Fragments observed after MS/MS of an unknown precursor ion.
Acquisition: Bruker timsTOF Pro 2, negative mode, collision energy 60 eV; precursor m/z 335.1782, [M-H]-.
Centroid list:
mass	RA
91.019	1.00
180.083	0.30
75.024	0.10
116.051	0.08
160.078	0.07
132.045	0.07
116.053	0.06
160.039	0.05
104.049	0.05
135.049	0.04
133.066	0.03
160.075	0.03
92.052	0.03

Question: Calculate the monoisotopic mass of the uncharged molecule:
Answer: 336.1849
Question: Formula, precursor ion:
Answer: C18H24FN2O3-
Question: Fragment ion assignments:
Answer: 180.083 C10H11FNO-; 116.051 C8H6N-; 75.024 C6H3-
Question: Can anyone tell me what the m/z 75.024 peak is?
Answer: C6H3-
Question: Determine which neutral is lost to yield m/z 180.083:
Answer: C8H13NO2
Question: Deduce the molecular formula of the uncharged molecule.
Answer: C18H25FN2O3
Question: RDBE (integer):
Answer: 7
Question: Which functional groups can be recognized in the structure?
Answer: amide, alcohol, aniline nitrogen, benzene ring, morpholine, aryl fluoride
Question: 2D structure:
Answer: O=C(NC(CO)C1CCCC1)c1ccc(N2CCOCC2)c(F)c1
